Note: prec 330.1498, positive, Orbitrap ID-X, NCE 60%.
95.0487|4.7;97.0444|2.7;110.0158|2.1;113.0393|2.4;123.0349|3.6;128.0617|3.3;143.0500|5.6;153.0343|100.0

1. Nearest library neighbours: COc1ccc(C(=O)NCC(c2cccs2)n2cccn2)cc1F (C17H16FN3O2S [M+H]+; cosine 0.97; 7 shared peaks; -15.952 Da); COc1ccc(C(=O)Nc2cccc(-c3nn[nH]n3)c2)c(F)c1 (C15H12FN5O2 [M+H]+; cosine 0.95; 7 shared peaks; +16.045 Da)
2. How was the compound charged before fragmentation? [M+H]+
3. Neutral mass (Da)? 329.1427
4. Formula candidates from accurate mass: C19H20FNO3 (-0.6 ppm), C11H24FN3O5S (+1.4 ppm), C12H20FN7OS (-2.7 ppm), C10H23N3O9 (-2.8 ppm); 24 CHNOPSFCl formulas within 5 ppm
5. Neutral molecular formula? C19H20FNO3
6. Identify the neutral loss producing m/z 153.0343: C11H15NO
7. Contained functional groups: amide, alcohol, methoxy, benzene ring, aryl fluoride
8. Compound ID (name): N-(2-cyclopropyl-2-hydroxy-2-phenylethyl)-3-fluoro-4-methoxybenzamide
9. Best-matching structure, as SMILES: COc1ccc(C(=O)NCC(O)(c2ccccc2)C2CC2)cc1F
